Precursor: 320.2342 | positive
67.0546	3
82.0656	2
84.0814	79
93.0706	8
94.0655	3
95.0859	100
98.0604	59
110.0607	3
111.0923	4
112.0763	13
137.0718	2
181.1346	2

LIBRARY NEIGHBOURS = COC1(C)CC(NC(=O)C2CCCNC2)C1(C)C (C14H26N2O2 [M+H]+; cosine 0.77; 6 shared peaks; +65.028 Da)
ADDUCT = [M+H]+
FORMULA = C18H29N3O2
DIAGNOSTIC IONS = 84.0814 = tetrahydropyridinium (piperidine type)
SMILES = O=C(NC1CC2CCC1C2)C1CCCN(C(=O)N2CCCC2)C1
INSTRUMENT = Bruker timsTOF Pro 2
COLLISION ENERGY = 60 eV
CCS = 182.3
